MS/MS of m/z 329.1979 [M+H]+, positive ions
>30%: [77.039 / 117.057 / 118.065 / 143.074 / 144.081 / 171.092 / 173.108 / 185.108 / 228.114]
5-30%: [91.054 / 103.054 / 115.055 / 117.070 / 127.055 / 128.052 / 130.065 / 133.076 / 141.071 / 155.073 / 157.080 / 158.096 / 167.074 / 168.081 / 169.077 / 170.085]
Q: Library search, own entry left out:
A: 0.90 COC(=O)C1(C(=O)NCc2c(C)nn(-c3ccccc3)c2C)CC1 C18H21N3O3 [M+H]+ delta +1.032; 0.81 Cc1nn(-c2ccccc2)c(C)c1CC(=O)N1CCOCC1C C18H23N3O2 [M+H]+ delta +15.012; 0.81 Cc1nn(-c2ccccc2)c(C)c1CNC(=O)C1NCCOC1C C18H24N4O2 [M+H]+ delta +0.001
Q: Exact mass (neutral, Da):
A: 328.1899
Q: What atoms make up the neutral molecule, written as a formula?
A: C18H24N4O2
Q: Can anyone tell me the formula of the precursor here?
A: C18H25N4O2+
Q: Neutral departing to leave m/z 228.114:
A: C5H11NO
Q: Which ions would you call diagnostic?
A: 77.039 = phenyl
Q: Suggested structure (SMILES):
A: Cc1nn(-c2ccccc2)c(C)c1CNC(=O)NCC1CCOC1
Q: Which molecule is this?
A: 3-[(3,5-dimethyl-1-phenyl-1H-pyrazol-4-yl)methyl]-1-[(oxolan-3-yl)methyl]urea
Q: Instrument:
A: Bruker timsTOF Pro 2
Q: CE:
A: 60 eV
Q: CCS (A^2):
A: 180.0
